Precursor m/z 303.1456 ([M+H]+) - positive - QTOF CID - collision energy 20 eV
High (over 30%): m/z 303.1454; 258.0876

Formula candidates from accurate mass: C7H20ClFN8O2 (+0.5 ppm), C15H18N4O3 (+1.4 ppm), C9H24Cl2N6O (-1.8 ppm), C10H19ClN8O (+4.3 ppm); 33 CHNOPSFCl formulas within 10 ppm. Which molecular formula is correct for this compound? C15H18N4O3. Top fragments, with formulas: 258.0876 C13H12N3O3+. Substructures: tertiary amine; carbamate; benzene ring. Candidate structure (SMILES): CC1OC(=O)NC1c1nc(-c2ccc(CN(C)C)cc2)no1. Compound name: 4-(3-{4-[(dimethylamino)methyl]phenyl}-1,2,4-oxadiazol-5-yl)-5-methyl-1,3-oxazolidin-2-one.
